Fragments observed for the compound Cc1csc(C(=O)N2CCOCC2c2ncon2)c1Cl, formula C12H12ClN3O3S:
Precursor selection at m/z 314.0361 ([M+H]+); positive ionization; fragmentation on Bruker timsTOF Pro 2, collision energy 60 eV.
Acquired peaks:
-----
68.980,4
78.941,15
87.000,26
94.995,10 <C5H3S+>
96.003,8 <C5H4S+>
130.972,27 <C5H4ClS+>
158.967,100 <C6H4ClOS+>
-----
Ion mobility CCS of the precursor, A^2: 162.1
